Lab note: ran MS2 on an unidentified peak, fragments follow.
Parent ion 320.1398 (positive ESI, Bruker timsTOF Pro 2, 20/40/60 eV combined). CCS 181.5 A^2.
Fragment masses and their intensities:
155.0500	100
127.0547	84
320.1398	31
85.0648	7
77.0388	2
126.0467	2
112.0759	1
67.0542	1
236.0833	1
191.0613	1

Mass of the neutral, [M+H]+ basis: 320.1398 - 1.0073 = 319.1325 Da
Taking C19H17N3O2 from the 43 candidates at 10 ppm (+1.4 ppm error, RDBE 13).
Fragment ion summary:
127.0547 C10H7+, loss of C9H11N3O2
85.0648 C5H9O+, loss of C14H9N3O
So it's N#Cc1nc(-c2cccc3ccccc23)oc1NCC1CCCO1, which fits C19H17N3O2.
